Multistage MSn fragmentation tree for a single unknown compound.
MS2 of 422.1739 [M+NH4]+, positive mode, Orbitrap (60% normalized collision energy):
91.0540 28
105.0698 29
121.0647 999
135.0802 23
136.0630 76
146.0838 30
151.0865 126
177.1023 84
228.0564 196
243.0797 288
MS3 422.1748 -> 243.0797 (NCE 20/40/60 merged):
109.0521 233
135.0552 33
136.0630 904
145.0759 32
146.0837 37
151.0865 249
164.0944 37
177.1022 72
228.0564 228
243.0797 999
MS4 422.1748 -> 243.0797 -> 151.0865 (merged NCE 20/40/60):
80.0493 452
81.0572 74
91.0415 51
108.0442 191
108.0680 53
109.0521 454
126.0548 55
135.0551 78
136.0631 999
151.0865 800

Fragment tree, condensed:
C20H28N3O5S+ -(C10H13NO2)-> C10H15N2O3S+ -(C2H4O2S)-> C8H11N2O+
Question: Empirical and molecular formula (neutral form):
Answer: C20H24N2O5S
Question: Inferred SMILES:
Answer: COc1ccc(CCC(=O)Nc2cc(N3CCCS3(=O)=O)ccc2OC)cc1
